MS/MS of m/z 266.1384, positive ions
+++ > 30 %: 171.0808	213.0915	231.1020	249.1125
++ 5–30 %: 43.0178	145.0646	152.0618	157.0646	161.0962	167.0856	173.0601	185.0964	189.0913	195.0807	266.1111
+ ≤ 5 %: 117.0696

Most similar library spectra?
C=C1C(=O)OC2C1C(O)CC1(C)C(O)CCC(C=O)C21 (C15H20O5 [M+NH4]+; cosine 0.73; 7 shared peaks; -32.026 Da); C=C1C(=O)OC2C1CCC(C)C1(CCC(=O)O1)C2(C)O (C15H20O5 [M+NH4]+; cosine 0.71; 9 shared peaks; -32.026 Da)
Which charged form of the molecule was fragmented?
[M+NH4]+
What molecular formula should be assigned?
C14H16O4
Any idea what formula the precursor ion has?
C14H20NO4+
Q: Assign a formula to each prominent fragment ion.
249.1125 C14H17O4+, 231.1020 C14H15O3+, 213.0915 C14H13O2+, 171.0808 C12H11O+, 43.0178 C2H3O+
Is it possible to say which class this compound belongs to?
Benzopyrans / 2-benzopyrans
Connectivity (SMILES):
CC(=O)CCCC1Cc2cccc(O)c2C(=O)O1
What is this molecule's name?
3-(4-Oxopentyl)-8-hydroxy-3,4-dihydro-1H-2-benzopyran-1-one
Genus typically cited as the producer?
Penicillium
Instrument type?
Orbitrap ID-X
Energy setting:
NCE 20/30/60 merged
